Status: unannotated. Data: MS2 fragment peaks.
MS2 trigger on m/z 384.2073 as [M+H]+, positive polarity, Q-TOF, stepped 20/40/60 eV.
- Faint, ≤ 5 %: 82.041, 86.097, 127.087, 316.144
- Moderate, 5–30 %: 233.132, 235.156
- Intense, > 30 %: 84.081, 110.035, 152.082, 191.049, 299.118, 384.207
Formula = C17H29N5O3S
Smiles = CCCn1cc(NC(=O)N2CCCC(S(=O)(=O)NC3CCCC3)C2)cn1
